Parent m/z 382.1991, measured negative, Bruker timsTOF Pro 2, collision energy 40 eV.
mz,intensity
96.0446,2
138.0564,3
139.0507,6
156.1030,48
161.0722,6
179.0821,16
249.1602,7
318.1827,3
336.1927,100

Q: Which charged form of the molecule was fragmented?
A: [M+HCOO]-
Q: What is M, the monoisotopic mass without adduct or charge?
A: 337.2002
Q: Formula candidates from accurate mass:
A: C17H27N3O4 (+2.2 ppm), C15H32NO5P (-2.7 ppm), C18H28FN3S (+6.2 ppm), C22H27NO2 (-9.7 ppm); 24 CHNOPSFCl formulas within 10 ppm
Q: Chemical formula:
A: C17H27N3O4
Q: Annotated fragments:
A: 336.1927 C17H26N3O4-; 249.1602 C14H21N2O2-; 179.0821 C9H11N2O2-; 161.0722 C9H9N2O-; 156.1030 C8H14NO2-; 139.0507 C6H7N2O2-
Q: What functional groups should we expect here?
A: amide, alcohol
Q: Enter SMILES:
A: c1(C)noc(C2CC(O)C(CNC(=O)C3(CC)CCOCC3)C2)n1
